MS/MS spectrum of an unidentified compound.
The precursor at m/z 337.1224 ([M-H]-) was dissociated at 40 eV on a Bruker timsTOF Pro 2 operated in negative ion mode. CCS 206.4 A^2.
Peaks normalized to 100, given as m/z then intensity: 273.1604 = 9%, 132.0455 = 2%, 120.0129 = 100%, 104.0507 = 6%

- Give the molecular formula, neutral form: C16H22N2O4S
- In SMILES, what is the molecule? C=CCNS(=O)(=O)Cc1ccc(NC(=O)C2CCOCC2)cc1
